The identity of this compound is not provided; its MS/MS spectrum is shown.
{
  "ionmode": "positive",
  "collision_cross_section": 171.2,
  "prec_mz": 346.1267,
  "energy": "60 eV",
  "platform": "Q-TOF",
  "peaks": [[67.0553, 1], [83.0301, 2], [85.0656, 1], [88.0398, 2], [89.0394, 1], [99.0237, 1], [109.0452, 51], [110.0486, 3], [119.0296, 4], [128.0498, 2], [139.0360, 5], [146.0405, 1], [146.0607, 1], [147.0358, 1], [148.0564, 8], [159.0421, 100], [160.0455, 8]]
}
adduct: [M+H]+
neutral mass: 345.1188
precursor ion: C16H19F3NO4+
formula: C16H18F3NO4
rdbe: 7
groups: carboxylic acid; amide; benzene ring; trifluoromethyl
smiles: O=C(O)CN(C(=O)Cc1ccccc1C(F)(F)F)C1CCOCC1
